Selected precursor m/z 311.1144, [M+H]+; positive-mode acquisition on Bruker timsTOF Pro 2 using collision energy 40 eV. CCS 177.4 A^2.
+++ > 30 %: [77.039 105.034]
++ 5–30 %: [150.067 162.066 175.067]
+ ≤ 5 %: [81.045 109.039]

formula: C16H14N4O3
groups: amide, benzene ring, pyridine
smiles: Cc1noc2ncc(NC(=O)CNC(=O)c3ccccc3)cc12
